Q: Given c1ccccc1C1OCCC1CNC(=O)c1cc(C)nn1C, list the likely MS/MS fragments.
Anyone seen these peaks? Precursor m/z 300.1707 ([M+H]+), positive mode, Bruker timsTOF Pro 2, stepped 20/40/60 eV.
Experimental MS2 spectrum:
over 30%: 123.0559 [C6H7N2O+] / 152.0825 [C7H10N3O+] / 300.1711 [C17H22N3O2+]
5 to 30%: 91.0547 [C7H7+] / 97.0767 [C5H9N2+] / 109.0764
up to 5%: 95.0612 [C5H7N2+] / 128.0625 [C10H8+] / 143.0860 [C11H11+]
CCS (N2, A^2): 171.4
